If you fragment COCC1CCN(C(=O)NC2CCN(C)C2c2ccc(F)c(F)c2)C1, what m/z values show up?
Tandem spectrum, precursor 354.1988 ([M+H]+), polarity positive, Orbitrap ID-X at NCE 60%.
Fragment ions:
mz,intensity,formula
44.0493,100,C2H6N+
45.0333,61,C2H5O+
67.0539,25,C5H7+
84.0804,44,C5H10N+
116.1066,27,C6H14NO+
194.0782,19,
196.0927,43,C11H12F2N+
